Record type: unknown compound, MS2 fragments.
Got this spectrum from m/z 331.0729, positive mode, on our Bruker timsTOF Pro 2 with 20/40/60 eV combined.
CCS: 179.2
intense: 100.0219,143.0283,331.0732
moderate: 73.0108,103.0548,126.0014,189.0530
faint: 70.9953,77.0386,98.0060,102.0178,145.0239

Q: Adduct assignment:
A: [M+H]+
Q: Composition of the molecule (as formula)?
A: C14H13F3N2O2S
Q: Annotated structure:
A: Cc1ncsc1C(=O)NC(C)c1ccc(OC(F)(F)F)cc1
